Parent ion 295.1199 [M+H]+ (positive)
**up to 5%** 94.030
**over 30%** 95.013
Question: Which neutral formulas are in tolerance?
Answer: C16H14N4O2 (+3.2 ppm), C16H22OS2 (+4.8 ppm), C13H24ClO3P (-8.6 ppm); 33 CHNOPSFCl formulas within 10 ppm
Question: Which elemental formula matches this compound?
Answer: C16H14N4O2
Question: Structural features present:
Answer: amide; benzene ring; furan
Question: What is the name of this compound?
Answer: 1-[1-(furan-3-carbonyl)azetidin-3-yl]-4-phenyl-1H-1,2,3-triazole
Question: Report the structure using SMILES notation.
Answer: O=C(c1ccoc1)N1CC(n2cc(-c3ccccc3)nn2)C1
Question: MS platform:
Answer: Bruker timsTOF Pro 2
Question: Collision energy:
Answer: 60 eV
Question: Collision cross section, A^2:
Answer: 172.8
